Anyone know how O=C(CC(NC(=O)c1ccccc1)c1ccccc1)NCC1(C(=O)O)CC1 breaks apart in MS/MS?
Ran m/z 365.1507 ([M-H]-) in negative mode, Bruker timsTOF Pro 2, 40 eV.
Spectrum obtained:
mass = [103.0554, 114.0563, 120.0458, 143.0867, 146.0616, 200.1080, 244.0986]
abundance = [50, 999, 275, 27, 381, 45, 305]
annotation = ["C8H7-", "C5H8NO2-", "C7H6NO-", "", "C9H8NO-", "C13H14NO-", "C14H14NO3-"]
Ion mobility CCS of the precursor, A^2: 187.0
